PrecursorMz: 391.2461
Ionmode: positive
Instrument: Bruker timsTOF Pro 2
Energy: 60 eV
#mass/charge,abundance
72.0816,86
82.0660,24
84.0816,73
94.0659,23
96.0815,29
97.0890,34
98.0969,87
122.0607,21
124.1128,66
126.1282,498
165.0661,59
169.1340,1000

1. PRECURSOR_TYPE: [M+H]+
2. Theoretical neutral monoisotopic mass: 390.2379
3. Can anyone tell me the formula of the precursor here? C19H31N6O3+
4. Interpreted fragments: 169.1340 C9H17N2O+, 126.1282 C8H16N+, 98.0969 C6H12N+
5. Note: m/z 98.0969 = C6H12N+
6. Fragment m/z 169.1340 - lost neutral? C10H14N4O2
7. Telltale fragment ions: 84.0816 = tetrahydropyridinium (piperidine type)
8. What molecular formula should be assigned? C19H30N6O3
9. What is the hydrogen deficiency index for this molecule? 8
10. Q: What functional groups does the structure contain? lactam; tertiary amine; urea; piperidine
11. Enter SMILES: CCN1CCC(CNC(=O)N2CC(N3CC(c4nc(C)no4)CC3=O)C2)CC1
